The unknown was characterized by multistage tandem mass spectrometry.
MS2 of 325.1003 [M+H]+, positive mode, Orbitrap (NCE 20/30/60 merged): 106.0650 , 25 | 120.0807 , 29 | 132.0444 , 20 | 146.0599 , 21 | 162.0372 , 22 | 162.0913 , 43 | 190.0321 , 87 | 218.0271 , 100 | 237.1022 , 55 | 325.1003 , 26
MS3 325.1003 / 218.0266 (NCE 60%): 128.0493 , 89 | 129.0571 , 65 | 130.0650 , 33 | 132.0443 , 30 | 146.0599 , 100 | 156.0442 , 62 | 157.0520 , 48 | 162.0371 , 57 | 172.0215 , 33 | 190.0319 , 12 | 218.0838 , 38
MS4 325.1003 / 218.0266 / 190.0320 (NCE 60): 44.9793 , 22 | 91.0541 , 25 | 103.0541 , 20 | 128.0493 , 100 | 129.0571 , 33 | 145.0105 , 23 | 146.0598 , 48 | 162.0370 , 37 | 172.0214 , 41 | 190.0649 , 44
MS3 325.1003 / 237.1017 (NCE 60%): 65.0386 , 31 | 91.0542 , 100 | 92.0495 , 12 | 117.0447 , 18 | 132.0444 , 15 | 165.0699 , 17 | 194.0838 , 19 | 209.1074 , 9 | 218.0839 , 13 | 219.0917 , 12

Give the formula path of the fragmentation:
C18H17N2O2S+, minus C7H9N gives C11H8NO2S+, minus CO gives C10H8NOS+
C18H17N2O2S+, minus C3H4OS gives C15H13N2O+
Molecular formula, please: C18H16N2O2S
Which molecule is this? 2,4'-dioxo-3'-(4-methylphenyl)-spiro[indoline-3,2'-[1,3]-thiazinane]
Predicted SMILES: Cc1ccc(N2C(=O)CCSC23C(=O)Nc2ccccc23)cc1
